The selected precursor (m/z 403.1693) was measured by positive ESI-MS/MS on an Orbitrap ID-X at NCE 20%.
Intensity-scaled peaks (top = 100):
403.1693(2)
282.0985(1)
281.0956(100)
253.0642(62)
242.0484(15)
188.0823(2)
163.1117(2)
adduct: [M+H]+
precursor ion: C21H27N2O4S+
fragments: 281.0956 C13H17N2O3S+; 253.0642 C11H13N2O3S+
formula: C21H26N2O4S
groups: lactam; sulfonamide; benzene ring
smiles: CCc1ccc(OCCCNS(=O)(=O)c2ccc(C3CNC(=O)C3)cc2)cc1
